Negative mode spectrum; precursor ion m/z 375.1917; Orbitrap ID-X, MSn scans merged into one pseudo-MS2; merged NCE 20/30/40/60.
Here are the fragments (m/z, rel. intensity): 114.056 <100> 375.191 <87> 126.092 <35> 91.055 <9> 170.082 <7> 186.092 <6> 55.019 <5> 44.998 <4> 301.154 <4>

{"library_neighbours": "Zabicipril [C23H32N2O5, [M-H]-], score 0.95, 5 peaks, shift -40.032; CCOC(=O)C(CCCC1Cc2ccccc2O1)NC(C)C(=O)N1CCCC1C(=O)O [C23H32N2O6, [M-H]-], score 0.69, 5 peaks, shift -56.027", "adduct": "[M-H]-", "formula": "C20H28N2O5", "smiles": "CCOC(=O)C(CCc1ccccc1)NC(C)C(=O)N1CCCC1C(=O)O", "name": "enalapril"}
